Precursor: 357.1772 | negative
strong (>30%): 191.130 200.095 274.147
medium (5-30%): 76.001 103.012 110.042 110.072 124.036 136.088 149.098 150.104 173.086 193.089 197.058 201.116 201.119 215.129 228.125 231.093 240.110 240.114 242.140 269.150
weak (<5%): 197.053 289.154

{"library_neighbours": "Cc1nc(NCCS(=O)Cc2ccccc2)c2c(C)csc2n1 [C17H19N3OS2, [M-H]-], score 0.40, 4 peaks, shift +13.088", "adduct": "[M-H]-", "candidate_formulas": "C14H21F3N8 (+1.0 ppm), C13H26ClF3N6 (-4.1 ppm), C18H28ClFN2O2 (+6.0 ppm), C14H26F4N4S (+8.5 ppm); 55 CHNOPSFCl formulas within 10 ppm", "formula": "C14H21F3N8", "fragments": "191.130 C10H15N4-; 150.104 C8H12N3-; 136.088 C7H10N3-; 110.072 C5H8N3-", "groups": "tertiary amine; piperidine; trifluoromethyl", "smiles": "CC(C)c1nc(C2CCCCN2Cc2nnnn2CC(F)(F)F)n[nH]1", "instrument": "Bruker timsTOF Pro 2", "collision_energy": "40 eV", "ccs": "176.7"}
